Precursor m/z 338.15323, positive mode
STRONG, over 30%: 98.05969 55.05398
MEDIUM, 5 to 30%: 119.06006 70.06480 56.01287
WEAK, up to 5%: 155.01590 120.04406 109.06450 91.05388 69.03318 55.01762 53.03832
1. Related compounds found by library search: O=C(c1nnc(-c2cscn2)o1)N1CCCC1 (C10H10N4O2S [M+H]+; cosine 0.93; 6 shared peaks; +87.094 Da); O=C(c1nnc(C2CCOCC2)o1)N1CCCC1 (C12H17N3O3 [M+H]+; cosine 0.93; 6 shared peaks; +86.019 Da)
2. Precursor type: [M+H]+
3. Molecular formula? C16H23N3O3S
4. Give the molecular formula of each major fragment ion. 98.05969 C5H8NO+; 56.01287 C2H2NO+; 55.05398 C4H7+
5. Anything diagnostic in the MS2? 70.06480 = pyrrolinium (proline/pyrrolidine immonium)
6. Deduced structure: Cc1ccc(S(=O)(=O)N2CCN(C(=O)N3CCCC3)CC2)cc1
7. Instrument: Orbitrap ID-X
8. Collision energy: NCE 60
